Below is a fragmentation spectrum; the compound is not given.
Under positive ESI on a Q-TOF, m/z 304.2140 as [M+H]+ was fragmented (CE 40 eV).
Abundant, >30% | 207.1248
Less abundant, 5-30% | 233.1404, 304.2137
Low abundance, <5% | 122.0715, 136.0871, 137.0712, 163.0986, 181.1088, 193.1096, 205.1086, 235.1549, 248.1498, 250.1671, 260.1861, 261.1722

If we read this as [M+H]+, the neutral should be 304.2140 - 1.0073 = 303.2067 Da.
Only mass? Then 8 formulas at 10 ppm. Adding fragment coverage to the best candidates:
C13H26FN5O2 -1.1 ppm, 0%
C16H25N5O +2.7 ppm, 95%
C16H33NS2 +4.2 ppm, 18%
C11H25F4N5 +7.0 ppm, 1%
C15H29NO5 +7.1 ppm, 3%
Fragment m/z 163.0986 (C8H11N4+) is derivable from C16H25N5O only; C16H33NS2 lacks the atoms for it.
Fragment-based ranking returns C16H25N5O; error = +2.7 ppm, RDBE = 7.
Diagnostic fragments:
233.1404 C12H17N4O+, loss of C4H9N
207.1248 C10H15N4O+, loss of C6H11N
163.0986 C8H11N4+, loss of C8H15NO
Candidate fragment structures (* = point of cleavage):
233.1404 *CCN(CC*)c1cc(N2CCOCC2)ncn1
163.0986 *c1cc(N2CCN(*)CC2)ncn1
Final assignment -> 4-{6-[4-(cyclopropylmethyl)piperazin-1-yl]pyrimidin-4-yl}morpholine, C16H25N5O, c1nc(N2CCOCC2)cc(N2CCN(CC3CC3)CC2)n1
